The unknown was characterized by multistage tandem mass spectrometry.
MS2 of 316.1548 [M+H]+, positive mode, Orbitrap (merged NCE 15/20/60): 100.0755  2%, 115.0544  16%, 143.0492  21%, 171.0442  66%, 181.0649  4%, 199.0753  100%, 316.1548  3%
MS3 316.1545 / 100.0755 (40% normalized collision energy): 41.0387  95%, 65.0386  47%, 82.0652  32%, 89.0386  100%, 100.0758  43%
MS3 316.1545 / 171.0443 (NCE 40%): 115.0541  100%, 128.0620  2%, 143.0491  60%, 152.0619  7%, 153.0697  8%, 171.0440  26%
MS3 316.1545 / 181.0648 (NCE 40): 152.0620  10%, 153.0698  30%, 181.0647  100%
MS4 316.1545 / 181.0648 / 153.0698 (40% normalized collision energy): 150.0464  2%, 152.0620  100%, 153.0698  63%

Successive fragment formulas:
C18H22NO4+, minus C13H12O3 gives C5H10NO+
C18H22NO4+, minus C7H15NO2 gives C11H7O2+
C18H22NO4+, minus C5H13NO3 gives C13H9O+, minus CO gives C12H9+
FORMULA: C18H21NO4
SMILES: CCOc1ccc2ccccc2c1C(=O)N1CC(O)CC(O)C1
